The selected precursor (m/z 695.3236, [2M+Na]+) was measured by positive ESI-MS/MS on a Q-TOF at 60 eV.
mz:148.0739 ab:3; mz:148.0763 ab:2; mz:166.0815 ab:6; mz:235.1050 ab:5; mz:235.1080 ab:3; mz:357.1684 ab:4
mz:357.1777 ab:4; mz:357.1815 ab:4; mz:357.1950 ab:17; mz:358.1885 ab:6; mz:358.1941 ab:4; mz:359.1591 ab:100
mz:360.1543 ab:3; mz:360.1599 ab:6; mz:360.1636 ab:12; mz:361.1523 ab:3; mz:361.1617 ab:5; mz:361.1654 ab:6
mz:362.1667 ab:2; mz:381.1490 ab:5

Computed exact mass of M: 336.1685
From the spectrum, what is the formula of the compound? C17H24N2O5
Assign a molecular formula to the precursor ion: C34H48N4NaO10+
Which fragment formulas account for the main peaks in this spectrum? 235.1080 C12H15N2O3+, 235.1050 C10H16N2NaO3+, 148.0739 C7H11NNaO+
Identify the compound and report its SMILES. COc1ccc(OCCNC(=O)N2CCC(C)(C(=O)O)CC2)cc1
